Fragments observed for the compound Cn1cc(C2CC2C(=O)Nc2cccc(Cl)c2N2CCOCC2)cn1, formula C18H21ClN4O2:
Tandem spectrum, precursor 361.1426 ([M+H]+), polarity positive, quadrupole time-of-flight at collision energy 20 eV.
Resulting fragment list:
121.0769	13	C7H9N2+
149.0716	100	C8H9N2O+
151.0876	7
211.0636	2	C10H12ClN2O+
213.0800	3	C10H14ClN2O+
361.1437	33	C18H22ClN4O2+
